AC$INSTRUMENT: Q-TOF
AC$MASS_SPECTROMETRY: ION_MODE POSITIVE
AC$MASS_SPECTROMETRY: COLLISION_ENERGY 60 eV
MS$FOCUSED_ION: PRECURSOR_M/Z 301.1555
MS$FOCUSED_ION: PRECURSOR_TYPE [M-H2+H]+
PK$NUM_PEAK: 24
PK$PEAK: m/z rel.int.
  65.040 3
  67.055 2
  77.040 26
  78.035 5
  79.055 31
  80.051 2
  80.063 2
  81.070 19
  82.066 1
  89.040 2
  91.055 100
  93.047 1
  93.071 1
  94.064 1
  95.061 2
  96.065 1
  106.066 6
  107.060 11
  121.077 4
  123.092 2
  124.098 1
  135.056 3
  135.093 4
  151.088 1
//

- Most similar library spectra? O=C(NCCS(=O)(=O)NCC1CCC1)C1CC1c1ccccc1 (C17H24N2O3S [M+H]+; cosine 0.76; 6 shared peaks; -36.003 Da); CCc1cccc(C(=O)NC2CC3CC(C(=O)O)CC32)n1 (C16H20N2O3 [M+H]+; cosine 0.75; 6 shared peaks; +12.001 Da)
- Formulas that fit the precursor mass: C14H23FN2O4 (-1.0 ppm), C15H27O4P (-2.7 ppm), C17H22N2O3 (+2.8 ppm), C13H26F3O2P (+5.4 ppm), C17H25ClF2 (+8.6 ppm); 21 CHNOPSFCl formulas within 10 ppm
- Formula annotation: C17H22N2O3
- Formula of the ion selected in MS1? C17H21N2O3+
- What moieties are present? methoxy; benzene ring
- What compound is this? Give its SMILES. COCC1(c2noc(COc3ccccc3C)n2)CCCC1
